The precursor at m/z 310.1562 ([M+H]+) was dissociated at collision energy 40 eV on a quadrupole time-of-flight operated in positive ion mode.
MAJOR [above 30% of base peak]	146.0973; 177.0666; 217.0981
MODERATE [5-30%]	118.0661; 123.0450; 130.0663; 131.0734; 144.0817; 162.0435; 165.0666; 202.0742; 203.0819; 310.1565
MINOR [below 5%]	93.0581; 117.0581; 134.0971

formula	C18H19N3O2
smiles	COc1ccc2oc(N3CCC(Cc4ccncc4)C3)nc2c1
